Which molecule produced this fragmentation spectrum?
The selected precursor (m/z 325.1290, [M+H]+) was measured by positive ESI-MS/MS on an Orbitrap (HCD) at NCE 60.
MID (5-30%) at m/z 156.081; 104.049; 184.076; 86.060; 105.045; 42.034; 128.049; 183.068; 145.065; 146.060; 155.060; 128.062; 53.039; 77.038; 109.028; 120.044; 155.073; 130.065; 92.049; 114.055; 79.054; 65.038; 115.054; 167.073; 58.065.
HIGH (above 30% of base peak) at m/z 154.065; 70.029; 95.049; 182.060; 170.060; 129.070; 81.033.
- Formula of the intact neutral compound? C17H16N4O3
- Write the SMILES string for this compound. O=C(c1nnn(-c2ccccc2)c1-c1ccco1)N1CCOCC1
